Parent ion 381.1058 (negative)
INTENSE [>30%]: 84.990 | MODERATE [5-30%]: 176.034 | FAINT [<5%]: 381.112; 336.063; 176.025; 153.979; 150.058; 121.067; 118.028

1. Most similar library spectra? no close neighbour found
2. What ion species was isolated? [M-H]-
3. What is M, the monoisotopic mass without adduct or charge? 382.1140
4. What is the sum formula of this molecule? C18H17F3N2O4
5. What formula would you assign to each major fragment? 176.034 C7H5F3NO-, 84.990 CF3O-
6. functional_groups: amide; benzene ring; piperidine; furan; trifluoromethyl
7. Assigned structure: O=C(Nc1ccccc1OC(F)(F)F)C1CCN(C(=O)c2ccco2)CC1
8. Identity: 1-(furan-2-carbonyl)-N-[2-(trifluoromethoxy)phenyl]piperidine-4-carboxamide
9. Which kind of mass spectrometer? Bruker timsTOF Pro 2
10. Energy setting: 40 eV
11. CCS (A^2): 198.1
